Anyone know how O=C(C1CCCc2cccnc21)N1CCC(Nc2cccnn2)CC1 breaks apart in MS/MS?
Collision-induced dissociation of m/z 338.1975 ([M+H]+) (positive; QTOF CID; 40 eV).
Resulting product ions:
82.066 57 <C5H8N+>
84.082 228 <C5H10N+>
96.056 219 <C4H6N3+>
117.058 132 <C8H7N+>
132.081 1000 <C9H10N+>
160.076 640 <C10H10NO+>
162.104 47 <C9H12N3+>
179.130 418 <C9H15N4+>
